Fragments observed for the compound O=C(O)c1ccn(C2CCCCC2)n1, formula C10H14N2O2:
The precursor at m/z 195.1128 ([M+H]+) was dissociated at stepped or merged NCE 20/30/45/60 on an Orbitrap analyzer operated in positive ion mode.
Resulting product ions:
- +++ over 30%: 55.0542; 83.0853; 95.0239; 113.0345; 195.1131
- ++ 5 to 30%: 177.1026
- + up to 5%: 41.0386; 67.0179
